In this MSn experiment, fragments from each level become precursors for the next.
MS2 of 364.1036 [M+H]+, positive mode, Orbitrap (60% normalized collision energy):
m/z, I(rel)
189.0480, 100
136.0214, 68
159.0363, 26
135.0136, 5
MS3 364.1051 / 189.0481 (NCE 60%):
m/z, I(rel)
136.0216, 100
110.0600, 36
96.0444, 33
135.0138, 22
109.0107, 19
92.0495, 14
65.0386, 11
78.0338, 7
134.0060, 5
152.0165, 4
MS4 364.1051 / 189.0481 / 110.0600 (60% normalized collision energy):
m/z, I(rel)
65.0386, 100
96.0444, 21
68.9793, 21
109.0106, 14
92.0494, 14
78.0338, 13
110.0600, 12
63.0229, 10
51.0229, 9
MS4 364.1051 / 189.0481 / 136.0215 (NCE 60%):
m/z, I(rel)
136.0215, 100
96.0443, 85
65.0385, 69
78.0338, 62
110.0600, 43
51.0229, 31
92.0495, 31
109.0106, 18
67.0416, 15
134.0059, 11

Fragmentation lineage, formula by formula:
C16H16F2N5OS+, minus C6H7F2N3O gives C10H9N2S+, minus C3H3N gives C7H6NS+
Formula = C16H15F2N5OS
Smiles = Cn1ncc(C(=O)NCCc2nc(-c3ccccn3)cs2)c1C(F)F
